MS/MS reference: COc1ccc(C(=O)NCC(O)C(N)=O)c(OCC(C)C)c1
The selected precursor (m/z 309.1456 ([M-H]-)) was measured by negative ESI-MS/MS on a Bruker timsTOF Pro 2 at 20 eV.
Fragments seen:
147.032 4 C8H5NO2-
162.056 20 C9H8NO2-
175.027 9
190.051 37 C10H8NO3-
192.067 4 C10H10NO3-
207.077 3 C10H11N2O3-
208.062 13 C10H10NO4-
217.061 2 C11H9N2O3-
235.073 7 C11H11N2O4-
253.083 24 C11H13N2O5-
264.124 100 C14H18NO4-
291.136 10 C15H19N2O4-
292.119 16 C15H18NO5-
309.146 64 C15H21N2O5-
CCS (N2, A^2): 177.8
